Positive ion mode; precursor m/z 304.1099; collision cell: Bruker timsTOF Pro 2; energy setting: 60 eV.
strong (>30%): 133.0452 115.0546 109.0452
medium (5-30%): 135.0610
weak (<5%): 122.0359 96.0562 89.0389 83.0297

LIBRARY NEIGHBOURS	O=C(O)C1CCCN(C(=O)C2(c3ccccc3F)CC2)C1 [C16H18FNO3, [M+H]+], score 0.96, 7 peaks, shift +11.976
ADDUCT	[M+H]+
FORMULA	C15H14FN3O3
FRAGMENTS	135.0610 C9H8F+, 133.0452 C9H6F+, 115.0546 C9H7+, 109.0452 C7H6F+, 89.0389 C7H5+
DIAGNOSTIC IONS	109.0452 = fluorobenzyl
SMILES	O=C(O)Cn1ccc(NC(=O)C2(c3ccccc3F)CC2)n1
